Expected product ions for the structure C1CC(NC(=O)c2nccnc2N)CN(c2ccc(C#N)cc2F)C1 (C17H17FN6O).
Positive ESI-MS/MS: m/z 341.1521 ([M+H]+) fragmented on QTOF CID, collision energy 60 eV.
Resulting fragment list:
[94.041 ... 0.12 | 120.025 ... 0.19 C7H3FN+ | 147.036 ... 1.00 C8H4FN2+ | 148.034 ... 0.19 | 149.052 ... 0.30 C8H6FN2+ | 155.045 ... 0.12 | 161.052 ... 0.30 C9H6FN2+ | 175.067 ... 0.14 C10H8FN2+]
Ion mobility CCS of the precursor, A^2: 171.2
